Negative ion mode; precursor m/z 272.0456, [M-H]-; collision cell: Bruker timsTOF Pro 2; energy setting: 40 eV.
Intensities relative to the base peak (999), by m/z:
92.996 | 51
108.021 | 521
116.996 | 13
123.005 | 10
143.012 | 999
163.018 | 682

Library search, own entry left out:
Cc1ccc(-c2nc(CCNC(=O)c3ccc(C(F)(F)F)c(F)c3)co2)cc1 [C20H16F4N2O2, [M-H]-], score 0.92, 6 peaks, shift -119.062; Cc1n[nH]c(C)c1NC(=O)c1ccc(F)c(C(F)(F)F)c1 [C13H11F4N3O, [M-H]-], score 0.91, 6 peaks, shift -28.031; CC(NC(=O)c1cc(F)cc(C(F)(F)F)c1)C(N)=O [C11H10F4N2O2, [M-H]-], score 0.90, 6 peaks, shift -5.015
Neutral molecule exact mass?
273.0525
Which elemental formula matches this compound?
C11H7F4N3O
What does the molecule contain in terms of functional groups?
amide; benzene ring; pyrazole; trifluoromethyl; aryl fluoride
Assigned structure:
C(=O)(Nc1cn[nH]c1)c1cccc(C(F)(F)F)c1F
